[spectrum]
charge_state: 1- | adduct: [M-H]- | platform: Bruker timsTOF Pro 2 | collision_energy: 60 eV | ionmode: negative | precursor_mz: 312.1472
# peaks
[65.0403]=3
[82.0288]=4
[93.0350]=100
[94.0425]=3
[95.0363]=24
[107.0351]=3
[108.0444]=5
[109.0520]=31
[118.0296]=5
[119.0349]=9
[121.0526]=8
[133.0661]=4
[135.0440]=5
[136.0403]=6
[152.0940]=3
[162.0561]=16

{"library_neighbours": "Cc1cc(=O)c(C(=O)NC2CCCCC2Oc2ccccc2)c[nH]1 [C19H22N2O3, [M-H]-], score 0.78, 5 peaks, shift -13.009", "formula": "C16H19N5O2", "precursor_ion": "C16H18N5O2-", "smiles": "O=C(c1ccccc1OCC=C)N1CCN(c2nc[nH]n2)CC1"}
